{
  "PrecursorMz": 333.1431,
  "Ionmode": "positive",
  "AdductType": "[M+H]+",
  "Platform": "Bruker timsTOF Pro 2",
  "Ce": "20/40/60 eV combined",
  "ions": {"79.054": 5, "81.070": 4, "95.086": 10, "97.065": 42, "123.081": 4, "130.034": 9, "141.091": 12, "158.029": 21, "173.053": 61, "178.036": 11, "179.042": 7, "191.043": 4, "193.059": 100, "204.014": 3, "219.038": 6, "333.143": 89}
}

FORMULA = C15H19F3N2O3
GROUPS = amide, methoxy, pyridine, trifluoromethyl
SMILES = COc1cc(C(F)(F)F)ncc1NC(=O)CCC1CCCOC1
